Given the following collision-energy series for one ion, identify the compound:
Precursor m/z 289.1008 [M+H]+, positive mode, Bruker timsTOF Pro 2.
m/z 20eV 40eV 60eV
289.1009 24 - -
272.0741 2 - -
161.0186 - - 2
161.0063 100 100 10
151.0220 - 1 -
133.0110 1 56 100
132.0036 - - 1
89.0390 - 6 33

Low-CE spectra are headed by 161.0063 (C9H5OS+); high-CE spectra are headed by 133.0110 (C8H5S+).
{"formula": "C15H16N2O2S", "name": "1-(1-benzothiophene-5-carbonyl)piperidine-4-carboxamide", "smiles": "NC(=O)C1CCN(C(=O)c2ccc3sccc3c2)CC1"}
